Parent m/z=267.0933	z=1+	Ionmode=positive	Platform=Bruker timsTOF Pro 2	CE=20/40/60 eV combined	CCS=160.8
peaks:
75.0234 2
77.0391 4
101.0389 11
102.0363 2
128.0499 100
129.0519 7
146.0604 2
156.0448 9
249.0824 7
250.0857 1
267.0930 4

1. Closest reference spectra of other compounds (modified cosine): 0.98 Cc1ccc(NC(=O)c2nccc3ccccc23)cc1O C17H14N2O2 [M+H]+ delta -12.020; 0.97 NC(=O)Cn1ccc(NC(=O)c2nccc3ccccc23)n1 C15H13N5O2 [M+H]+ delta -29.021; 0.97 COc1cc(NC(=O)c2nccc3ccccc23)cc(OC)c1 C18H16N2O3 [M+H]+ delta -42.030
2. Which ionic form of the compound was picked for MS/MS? [M+H]+
3. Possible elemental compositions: C18H15Cl (-0.8 ppm), C16H11FN2O (+1.8 ppm), C9H19N2O3PS (+2.3 ppm); 26 CHNOPSFCl formulas within 10 ppm
4. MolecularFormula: C16H11FN2O
5. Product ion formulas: 249.0824 C16H10FN2+; 156.0448 C10H6NO+; 128.0499 C9H6N+
6. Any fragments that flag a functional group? 77.0391 = phenyl
7. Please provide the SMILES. c1cnc(C(=O)Nc2ccc(F)cc2)c2ccccc12
